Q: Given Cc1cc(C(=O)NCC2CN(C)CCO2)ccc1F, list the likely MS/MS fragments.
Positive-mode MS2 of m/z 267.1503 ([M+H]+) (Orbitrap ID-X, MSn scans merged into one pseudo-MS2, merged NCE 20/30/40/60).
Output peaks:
strong (>30%): 83.029 109.045 114.091 137.040 267.150
medium (5-30%): 45.033 57.013 70.065 86.096 123.060 127.055 137.051
